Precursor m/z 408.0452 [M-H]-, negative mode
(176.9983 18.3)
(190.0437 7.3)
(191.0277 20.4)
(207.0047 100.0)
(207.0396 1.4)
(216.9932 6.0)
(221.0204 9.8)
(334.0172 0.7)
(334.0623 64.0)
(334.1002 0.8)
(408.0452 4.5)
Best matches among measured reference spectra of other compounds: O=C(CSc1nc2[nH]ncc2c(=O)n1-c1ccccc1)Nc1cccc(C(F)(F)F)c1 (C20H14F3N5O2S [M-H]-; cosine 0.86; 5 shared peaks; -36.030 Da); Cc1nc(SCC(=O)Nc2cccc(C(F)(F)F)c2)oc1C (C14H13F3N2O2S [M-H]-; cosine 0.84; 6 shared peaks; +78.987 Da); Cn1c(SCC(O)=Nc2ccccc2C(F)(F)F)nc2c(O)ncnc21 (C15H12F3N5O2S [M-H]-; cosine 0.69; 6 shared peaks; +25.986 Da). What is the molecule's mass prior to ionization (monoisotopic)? 409.0530. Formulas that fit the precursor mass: C17H16ClF4NO2S (-0.4 ppm), C18H14F3N3OS2 (-1.4 ppm), C22H13ClFNO4 (+1.9 ppm), C25H12ClNO3 (+4.7 ppm); 113 CHNOPSFCl formulas within 5 ppm. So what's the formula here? C18H14F3N3OS2. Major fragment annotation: 207.0047 C9H7N2S2-. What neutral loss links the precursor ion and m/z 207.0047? C9H6F3NO. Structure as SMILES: O=C(CSc1ncnc2sc3c(c12)CCC3)Nc1cccc(C(F)(F)F)c1. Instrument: Orbitrap ID-X. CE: 30% (normalized).
